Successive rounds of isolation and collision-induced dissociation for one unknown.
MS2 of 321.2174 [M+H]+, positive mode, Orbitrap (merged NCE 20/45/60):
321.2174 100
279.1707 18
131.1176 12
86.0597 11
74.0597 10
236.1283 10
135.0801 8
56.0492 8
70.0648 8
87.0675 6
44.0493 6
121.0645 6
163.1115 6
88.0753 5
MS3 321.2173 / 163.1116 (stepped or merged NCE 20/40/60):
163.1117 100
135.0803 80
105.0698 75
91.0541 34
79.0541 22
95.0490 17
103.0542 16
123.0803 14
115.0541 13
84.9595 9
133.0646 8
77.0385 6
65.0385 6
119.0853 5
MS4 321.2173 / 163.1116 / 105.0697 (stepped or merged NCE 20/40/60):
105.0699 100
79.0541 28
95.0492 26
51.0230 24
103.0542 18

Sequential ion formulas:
C18H29N2O3+, minus C7H14N2O2 gives C11H15O+, minus C3H6O gives C8H9+
- Give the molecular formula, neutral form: C18H28N2O3
- Assigned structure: Cc1ccc(C(C)C)c(OCC(=O)N2CCN(CCO)CC2)c1
